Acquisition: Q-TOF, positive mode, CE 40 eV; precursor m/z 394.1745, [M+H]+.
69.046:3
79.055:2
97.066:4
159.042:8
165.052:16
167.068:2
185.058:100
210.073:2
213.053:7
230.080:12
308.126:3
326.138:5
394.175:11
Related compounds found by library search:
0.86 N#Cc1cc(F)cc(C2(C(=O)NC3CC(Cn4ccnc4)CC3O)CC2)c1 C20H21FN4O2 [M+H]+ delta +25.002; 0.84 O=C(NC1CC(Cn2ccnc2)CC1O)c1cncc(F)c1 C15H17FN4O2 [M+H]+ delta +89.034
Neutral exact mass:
393.1664
Formula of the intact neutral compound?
C20H22F3N3O2
What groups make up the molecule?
amide; alcohol; benzene ring; imidazole; trifluoromethyl
Predicted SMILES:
O=C(NC1CC(Cn2ccnc2)CC1O)C1(c2cccc(C(F)(F)F)c2)CC1
